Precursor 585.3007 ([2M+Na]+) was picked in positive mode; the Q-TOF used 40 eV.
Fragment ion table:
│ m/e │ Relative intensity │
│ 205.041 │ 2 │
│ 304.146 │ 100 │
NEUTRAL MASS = 281.1562
PRECURSOR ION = C28H46N6NaO2S2+
FRAGMENTS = 304.146 C14H23N3NaOS+
FORMULA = C14H23N3OS
RDBE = 5
GROUPS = urea; thiazole
SMILES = C1CCCCN(C(=O)NCCc2ncc(CC)s2)C1
NAME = N-[2-(5-ethyl-1,3-thiazol-2-yl)ethyl]azepane-1-carboxamide
